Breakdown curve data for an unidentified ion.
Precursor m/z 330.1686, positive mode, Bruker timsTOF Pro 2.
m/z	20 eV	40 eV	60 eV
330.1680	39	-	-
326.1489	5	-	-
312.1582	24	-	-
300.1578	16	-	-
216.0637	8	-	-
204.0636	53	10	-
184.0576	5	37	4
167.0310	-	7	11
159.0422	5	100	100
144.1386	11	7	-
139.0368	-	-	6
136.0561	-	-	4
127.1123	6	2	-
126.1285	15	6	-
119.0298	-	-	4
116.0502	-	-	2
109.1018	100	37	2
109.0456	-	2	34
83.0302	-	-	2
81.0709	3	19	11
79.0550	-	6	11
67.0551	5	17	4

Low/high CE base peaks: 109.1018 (C8H13+) / 159.0422 (C8H6F3+).
- What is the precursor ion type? [M+H]+
- Exercise: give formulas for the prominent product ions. 312.1582 C17H21F3NO+, 300.1578 C16H21F3NO+, 204.0636 C9H9F3NO+, 159.0422 C8H6F3+, 144.1386 C8H18NO+, 126.1285 C8H16N+, 109.1018 C8H13+, 81.0709 C6H9+
- Which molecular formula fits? C17H22F3NO2
- SMILES: CC1CC(CCNC(=O)Cc2cccc(C(F)(F)F)c2)CCO1
